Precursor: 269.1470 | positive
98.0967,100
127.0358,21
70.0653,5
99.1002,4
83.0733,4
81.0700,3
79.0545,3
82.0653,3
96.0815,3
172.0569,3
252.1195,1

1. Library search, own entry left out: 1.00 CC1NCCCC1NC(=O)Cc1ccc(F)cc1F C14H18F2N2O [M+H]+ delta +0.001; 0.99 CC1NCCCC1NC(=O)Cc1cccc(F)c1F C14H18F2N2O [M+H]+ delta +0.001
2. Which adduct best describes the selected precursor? [M+H]+
3. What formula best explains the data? C14H18F2N2O
4. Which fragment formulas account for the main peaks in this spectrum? 127.0358 C7H5F2+, 98.0967 C6H12N+, 70.0653 C4H8N+
5. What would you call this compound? 2-(2,6-difluorophenyl)-N-(2-methylpiperidin-3-yl)acetamide
6. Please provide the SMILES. CC1NCCCC1NC(=O)Cc1c(F)cccc1F
7. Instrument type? Bruker timsTOF Pro 2
8. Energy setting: 40 eV
9. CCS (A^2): 159.6
